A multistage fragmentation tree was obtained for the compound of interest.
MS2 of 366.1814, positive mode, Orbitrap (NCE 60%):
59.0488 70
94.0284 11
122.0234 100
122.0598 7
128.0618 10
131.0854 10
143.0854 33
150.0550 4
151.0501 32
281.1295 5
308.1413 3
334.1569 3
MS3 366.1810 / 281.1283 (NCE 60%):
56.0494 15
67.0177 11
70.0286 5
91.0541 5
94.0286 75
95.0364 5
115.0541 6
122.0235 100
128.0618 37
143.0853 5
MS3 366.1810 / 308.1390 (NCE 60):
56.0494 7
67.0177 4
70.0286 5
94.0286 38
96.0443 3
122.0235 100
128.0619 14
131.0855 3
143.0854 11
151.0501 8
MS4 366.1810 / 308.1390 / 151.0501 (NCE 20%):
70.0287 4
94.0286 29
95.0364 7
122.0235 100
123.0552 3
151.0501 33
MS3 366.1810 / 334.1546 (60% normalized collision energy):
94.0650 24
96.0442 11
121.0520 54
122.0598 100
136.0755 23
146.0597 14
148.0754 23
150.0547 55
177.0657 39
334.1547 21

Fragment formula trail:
C21H24N3O3+, minus C4H7NO gives C17H17N2O2+
C21H24N3O3+, minus C3H6O gives C18H18N3O2+, minus C11H11N gives C7H7N2O2+
C21H24N3O3+, minus CH4O gives C20H20N3O2+
Q: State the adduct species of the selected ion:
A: [M+H]+
Q: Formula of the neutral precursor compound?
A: C21H23N3O3
Q: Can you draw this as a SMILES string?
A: COCCOc1cc(C(=O)N2CCC(C#N)(c3ccccc3)CC2)ccn1
